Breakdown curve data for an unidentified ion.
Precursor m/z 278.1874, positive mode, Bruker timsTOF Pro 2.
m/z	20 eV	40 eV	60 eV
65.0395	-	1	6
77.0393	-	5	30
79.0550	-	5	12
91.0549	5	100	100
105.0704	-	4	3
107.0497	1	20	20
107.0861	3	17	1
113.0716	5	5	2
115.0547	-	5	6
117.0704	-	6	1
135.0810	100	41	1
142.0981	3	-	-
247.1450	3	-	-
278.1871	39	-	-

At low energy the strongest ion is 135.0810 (C9H11O+), but at high energy 91.0549 (C7H7+) outgrows it.
{"adduct": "[M+H]+", "formula": "C15H23N3O2", "smiles": "c1ccc(OCC)c(CN(C)CCN2CCNC2=O)c1"}
